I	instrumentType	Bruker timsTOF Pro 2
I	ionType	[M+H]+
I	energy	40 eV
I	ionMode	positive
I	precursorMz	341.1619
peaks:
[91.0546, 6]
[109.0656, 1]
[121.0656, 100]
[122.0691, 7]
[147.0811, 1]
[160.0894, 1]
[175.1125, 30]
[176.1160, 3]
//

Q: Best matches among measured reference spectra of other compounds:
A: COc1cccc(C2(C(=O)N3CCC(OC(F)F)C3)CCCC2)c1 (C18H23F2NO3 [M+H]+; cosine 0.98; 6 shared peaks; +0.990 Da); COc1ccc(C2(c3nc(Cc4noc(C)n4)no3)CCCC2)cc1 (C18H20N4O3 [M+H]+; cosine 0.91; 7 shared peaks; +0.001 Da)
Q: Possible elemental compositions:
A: C17H28Cl2F2 (+3.0 ppm), C18H20N4O3 (+3.2 ppm), C10H21F5N4O3 (+3.7 ppm), C12H21N8O2P (+6.2 ppm); 47 CHNOPSFCl formulas within 10 ppm
Q: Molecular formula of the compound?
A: C18H20N4O3
Q: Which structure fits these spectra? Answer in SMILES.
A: COc1cccc(C2(c3nc(Cc4noc(C)n4)no3)CCCC2)c1
